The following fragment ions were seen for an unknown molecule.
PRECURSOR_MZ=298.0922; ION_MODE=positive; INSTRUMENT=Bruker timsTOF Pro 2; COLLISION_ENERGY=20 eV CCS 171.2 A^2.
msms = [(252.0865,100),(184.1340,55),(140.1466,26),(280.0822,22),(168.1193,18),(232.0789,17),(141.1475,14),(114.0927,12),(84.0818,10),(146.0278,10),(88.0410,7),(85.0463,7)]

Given [M+H]+, one obtains M = 298.0922 - 1.0073 = 297.0849 Da.
Accurate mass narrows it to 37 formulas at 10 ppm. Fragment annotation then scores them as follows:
C11H17F2NO4S +1.0 ppm, 86%
C14H19NO2S2 -2.7 ppm, 78%
C8H16ClN5O5 +3.1 ppm, 75%
C11H20FNO3S2 -6.5 ppm, 86%
C8H17FN5O2PS +8.3 ppm, 86%
C11H20FNO3S2 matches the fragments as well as C11H17F2NO4S; still, the formula is C11H17F2NO4S (+1.0 ppm, RDBE 3).
Reading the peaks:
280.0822 C11H16F2NO3S+, loss of water (H2O)
252.0865 C10H16F2NO2S+, loss of formic acid (or H2O + CO) (CH2O2)
114.0927 C6H12NO+, loss of C5H6F2O3S
88.0410 C3H6NO2+, loss of C8H12F2O2S
85.0463 C5H6F+, loss of C6H12FNO4S
84.0818 C5H10N+, loss of C6H8F2O4S; tetrahydropyridinium (piperidine type)
Interpreted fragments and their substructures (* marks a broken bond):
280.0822 *C(=O)C1CCCN(S(=O)(=O)CC2CC(F)(F)C2)C1
252.0865 *C1CCCN(S(=O)(=O)CC2CC(F)(F)C2)C1
114.0927 *C(=O)C1CCCN(*)C1
84.0818 *C1CCCN(*)C1
The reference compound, C1C(C(=O)O)CCCN1S(=O)(=O)CC1CC(F)(F)C1, has the formula C11H17F2NO4S.
